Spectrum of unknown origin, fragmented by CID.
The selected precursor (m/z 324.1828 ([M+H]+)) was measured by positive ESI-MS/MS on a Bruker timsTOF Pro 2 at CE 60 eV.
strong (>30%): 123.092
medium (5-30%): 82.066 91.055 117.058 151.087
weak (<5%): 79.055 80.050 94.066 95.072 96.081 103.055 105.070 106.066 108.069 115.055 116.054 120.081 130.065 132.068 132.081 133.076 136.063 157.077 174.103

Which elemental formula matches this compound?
C18H21N5O
Identify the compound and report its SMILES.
Cc1ccccc1-c1cc(NC(=O)Cc2c(C)nn(C)c2C)[nH]n1
